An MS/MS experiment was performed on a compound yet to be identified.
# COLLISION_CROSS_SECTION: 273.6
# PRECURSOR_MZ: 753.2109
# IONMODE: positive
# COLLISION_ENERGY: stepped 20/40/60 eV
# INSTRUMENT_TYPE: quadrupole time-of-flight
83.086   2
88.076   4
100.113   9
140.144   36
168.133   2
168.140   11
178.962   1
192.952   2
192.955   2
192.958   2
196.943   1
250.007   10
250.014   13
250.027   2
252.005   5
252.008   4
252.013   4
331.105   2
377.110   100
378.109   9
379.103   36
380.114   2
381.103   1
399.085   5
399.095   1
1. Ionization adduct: [2M+H]+
2. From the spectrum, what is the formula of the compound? C16H22ClFN2O3S
3. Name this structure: 2-(3-chloro-4-fluorobenzenesulfonamido)-N-(cyclopentylmethyl)-2-methylpropanamide
4. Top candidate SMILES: CC(C)(NS(=O)(=O)c1ccc(F)c(Cl)c1)C(=O)NCC1CCCC1
